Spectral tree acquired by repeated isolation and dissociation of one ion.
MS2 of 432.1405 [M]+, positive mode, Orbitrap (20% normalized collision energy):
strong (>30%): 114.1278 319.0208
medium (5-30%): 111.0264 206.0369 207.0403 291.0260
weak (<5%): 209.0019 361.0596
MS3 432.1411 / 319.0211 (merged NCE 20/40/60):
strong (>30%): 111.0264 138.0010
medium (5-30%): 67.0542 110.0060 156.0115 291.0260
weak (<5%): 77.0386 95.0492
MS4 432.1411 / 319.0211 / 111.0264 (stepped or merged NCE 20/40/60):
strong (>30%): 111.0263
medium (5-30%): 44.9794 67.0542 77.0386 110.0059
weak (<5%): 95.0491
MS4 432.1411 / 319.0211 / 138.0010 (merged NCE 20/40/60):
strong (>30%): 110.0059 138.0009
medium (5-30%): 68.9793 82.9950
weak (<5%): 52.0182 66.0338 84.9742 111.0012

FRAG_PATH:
C21H26N3O3S2+, minus C7H15N gives C14H11N2O3S2+, minus C8H4N2O3S gives C6H7S+
C21H26N3O3S2+, minus C7H15N gives C14H11N2O3S2+, minus C8H7NO2S gives C6H4NOS+
Neutral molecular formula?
C21H26N3O3S2+
Give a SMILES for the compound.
CCC1CCCCN1C(=O)C[N+]1=C2C=CSC2C(=O)N(CCc2cccs2)C1=O
